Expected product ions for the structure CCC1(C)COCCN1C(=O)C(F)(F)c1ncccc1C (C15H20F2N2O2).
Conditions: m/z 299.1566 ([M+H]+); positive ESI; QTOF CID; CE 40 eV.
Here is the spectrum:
213.084,14
193.078,7
173.072,15
169.058,3
163.067,12
146.061,2
145.077,4
142.047,100
135.049,4
122.041,2
92.050,3
